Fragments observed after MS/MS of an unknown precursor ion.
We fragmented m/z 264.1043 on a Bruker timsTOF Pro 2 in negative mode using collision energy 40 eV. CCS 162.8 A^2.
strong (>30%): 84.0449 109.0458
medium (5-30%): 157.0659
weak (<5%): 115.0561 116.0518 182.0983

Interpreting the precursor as [M-H]- gives M = 264.1043 + 1.0073, i.e. 265.1116 Da.
Accurate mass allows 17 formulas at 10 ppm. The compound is C14H16FNO3 (+0.6 ppm, 7 rings plus double bonds).
My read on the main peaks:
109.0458 C7H6F-, loss of C7H9NO3
84.0449 C4H6NO-, loss of C10H9FO2
Here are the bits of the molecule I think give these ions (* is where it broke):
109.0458 *Cc1ccccc1F
Formula C14H16FNO3 - structure CC(Cc1ccccc1F)NC(=O)C1(C(=O)O)CC1.
